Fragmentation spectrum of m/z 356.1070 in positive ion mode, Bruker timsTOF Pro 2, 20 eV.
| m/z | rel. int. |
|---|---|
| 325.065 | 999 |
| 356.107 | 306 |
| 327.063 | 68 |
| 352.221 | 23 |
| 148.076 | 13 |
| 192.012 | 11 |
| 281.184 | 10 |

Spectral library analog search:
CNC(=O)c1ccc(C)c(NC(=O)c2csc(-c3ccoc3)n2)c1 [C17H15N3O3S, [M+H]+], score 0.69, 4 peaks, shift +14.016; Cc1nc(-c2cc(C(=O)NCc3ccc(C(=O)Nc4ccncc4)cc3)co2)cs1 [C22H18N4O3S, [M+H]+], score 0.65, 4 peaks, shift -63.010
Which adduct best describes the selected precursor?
[M+H]+
Determine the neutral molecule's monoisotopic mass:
355.0991
Which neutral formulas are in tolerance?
C14H20ClF2NO5 (-0.2 ppm), C13H20F2NO6P (+0.3 ppm), C18H17N3O3S (+1.9 ppm), C11H21ClF3NO6 (-3.5 ppm), C8H18ClF4N7S (+7.9 ppm); 95 CHNOPSFCl formulas within 10 ppm
What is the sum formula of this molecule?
C18H17N3O3S
Any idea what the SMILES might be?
CNC(=O)c1cccc(CNC(=O)c2coc(-c3csc(C)n3)c2)c1
